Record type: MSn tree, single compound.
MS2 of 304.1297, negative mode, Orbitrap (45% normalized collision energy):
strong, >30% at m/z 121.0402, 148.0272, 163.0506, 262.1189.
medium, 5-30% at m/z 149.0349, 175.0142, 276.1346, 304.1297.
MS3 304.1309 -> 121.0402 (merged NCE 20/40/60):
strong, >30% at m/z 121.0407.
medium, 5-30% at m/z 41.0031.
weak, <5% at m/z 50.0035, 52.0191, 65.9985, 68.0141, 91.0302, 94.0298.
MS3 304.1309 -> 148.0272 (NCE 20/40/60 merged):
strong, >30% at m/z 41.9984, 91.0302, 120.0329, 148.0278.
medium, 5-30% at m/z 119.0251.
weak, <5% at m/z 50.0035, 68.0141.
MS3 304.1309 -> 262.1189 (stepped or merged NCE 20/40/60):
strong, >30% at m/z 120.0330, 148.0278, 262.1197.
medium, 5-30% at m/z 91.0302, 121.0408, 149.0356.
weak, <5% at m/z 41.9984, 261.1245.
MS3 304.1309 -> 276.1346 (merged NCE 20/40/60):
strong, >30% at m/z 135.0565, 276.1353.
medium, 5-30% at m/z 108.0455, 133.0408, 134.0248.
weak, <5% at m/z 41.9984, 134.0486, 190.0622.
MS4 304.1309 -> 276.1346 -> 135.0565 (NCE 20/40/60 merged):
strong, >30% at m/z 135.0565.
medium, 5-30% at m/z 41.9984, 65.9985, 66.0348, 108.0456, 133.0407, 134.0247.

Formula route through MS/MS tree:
C15H18N3O4- -(C9H13NO3)-> C6H5N2O-
C15H18N3O4- -(C8H14NO2)-> C7H4N2O2-
C15H18N3O4- -(C2H2O)-> C13H16N3O3-
C15H18N3O4- -(CO)-> C14H18N3O3- -(C7H11NO2)-> C7H7N2O-
adduct	[M-H]-
formula	C15H19N3O4
smiles	NC(C(=O)Nc1ccc2c(c1)OCC(=O)N2)C1CCOCC1
